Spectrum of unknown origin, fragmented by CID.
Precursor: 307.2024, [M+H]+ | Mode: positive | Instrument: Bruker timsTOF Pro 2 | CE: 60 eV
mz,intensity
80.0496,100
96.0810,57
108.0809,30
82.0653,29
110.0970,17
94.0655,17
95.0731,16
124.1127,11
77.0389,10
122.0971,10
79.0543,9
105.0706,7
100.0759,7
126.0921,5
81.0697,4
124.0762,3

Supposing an [M+H]+ ion, M works out to 307.2024 - 1.0073 = 306.1951 Da.
Elemental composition C17H26N2O3 (+2.6 ppm, RDBE 6), picked from 14 formulas within 10 ppm.
Which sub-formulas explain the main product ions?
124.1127 C8H14N+, loss of C9H13NO3
110.0970 C7H12N+, loss of C10H15NO3
108.0809 C7H10N+, loss of C10H17NO3
96.0810 C6H10N+, loss of C11H17NO3
95.0731 C6H9N+, loss of C11H18NO3
94.0655 C6H8N+, loss of C11H19NO3
82.0653 C5H8N+, loss of C12H19NO3
80.0496 C5H6N+, loss of C12H21NO3
77.0389 C6H5+, loss of C11H22N2O3; phenyl
Final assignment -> 2-{1-[2-(2,6-dimethylphenoxy)ethyl]-3-hydroxypiperidin-3-yl}acetamide, C17H26N2O3, Cc1cccc(C)c1OCCN1CCCC(O)(CC(N)=O)C1
